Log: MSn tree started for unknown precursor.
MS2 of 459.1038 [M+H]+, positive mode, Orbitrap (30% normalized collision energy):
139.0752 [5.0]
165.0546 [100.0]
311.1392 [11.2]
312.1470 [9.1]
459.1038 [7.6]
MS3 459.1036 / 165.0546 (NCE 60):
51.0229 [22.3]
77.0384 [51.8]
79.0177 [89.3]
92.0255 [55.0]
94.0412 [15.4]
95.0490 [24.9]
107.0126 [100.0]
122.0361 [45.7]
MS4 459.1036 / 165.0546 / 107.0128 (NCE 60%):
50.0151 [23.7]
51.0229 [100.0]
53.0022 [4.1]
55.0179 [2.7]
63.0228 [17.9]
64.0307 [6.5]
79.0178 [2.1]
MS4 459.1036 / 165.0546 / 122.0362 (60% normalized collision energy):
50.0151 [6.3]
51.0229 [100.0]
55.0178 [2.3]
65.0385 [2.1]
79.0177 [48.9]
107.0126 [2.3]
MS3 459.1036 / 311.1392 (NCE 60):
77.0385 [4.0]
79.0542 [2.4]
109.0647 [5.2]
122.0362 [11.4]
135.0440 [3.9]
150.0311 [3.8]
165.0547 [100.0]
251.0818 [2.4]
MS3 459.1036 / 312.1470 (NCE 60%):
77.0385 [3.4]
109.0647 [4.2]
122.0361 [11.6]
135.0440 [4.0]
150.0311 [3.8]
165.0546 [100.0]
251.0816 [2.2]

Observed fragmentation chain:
C22H23N2O5S2+, minus C13H14N2O2S2 gives C9H9O3+, minus C3H6O gives C6H3O2+
C22H23N2O5S2+, minus C13H14N2O2S2 gives C9H9O3+, minus C2H3O gives C7H6O2+
C22H23N2O5S2+, minus C4H4O2S2 gives C18H19N2O3+
C22H23N2O5S2+, minus C4H3O2S2 gives C18H20N2O3+
- Which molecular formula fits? C22H22N2O5S2
- Deduced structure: COc1ccc(C(=O)Nc2ccc3c(c2)N(S(=O)(=O)c2cccs2)CCC3)c(OC)c1
